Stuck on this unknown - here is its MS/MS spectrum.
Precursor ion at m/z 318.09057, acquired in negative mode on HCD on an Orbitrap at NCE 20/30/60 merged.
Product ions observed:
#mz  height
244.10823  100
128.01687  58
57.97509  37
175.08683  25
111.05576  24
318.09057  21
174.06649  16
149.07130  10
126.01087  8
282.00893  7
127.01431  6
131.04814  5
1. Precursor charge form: [M-H]-
2. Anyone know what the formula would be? C15H17N3O3S
3. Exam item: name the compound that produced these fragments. N-[4-(acetylamino)phenyl]-2-[(4,5-dimethyl-1,3-oxazol-2-yl)sulfanyl]acetamide
4. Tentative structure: CC(=O)Nc1ccc(NC(=O)CSc2nc(C)c(C)o2)cc1
